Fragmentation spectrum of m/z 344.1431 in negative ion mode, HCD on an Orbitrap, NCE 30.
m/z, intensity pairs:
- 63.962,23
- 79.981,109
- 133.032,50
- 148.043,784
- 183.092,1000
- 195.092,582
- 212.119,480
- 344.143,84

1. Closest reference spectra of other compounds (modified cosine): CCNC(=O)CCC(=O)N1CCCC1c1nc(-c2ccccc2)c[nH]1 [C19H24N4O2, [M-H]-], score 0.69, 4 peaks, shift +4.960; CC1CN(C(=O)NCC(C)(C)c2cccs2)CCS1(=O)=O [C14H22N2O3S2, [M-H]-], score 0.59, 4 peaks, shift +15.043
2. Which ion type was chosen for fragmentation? [M-H]-
3. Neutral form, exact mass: 345.1511
4. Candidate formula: C18H23N3O2S
5. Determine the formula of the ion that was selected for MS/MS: C18H22N3O2S-
6. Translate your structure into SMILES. O=S(=O)(CCC1CC1)N1CCCC1c1ncc(-c2ccccc2)[nH]1
